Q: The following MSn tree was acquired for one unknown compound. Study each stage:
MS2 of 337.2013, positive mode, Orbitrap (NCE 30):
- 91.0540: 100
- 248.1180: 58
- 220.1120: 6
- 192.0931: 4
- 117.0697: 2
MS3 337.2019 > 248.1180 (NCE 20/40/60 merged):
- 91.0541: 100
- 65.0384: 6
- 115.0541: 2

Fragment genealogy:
C20H25N4O+ -(C4H11NO)-> C16H14N3+
adduct	[M+H]+
formula	C20H24N4O
smiles	CC(C)(CO)NCc1nn(Cc2ccccc2)nc1-c1ccccc1
